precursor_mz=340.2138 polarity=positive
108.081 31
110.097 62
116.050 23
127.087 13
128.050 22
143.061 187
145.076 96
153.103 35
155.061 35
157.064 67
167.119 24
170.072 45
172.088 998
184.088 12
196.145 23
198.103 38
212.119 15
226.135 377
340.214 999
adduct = [M+H]+
candidate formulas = C19H25N5O (+1.8 ppm), C15H33NO5S (-4.2 ppm), C14H25F4N5 (+5.6 ppm), C15H31ClFN3O2 (-7.0 ppm), C16H35ClNO2P (-8.5 ppm); 22 CHNOPSFCl formulas within 10 ppm
formula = C19H25N5O
groups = amide, tertiary amine, benzene ring, piperidine, pyrrolidine, pyrimidine
smiles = Cc1cccc2ncnc(N3CCC(N4CCCC4C(N)=O)CC3)c12
instrument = Bruker timsTOF Pro 2
collision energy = 20/40/60 eV combined
ccs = 182.0
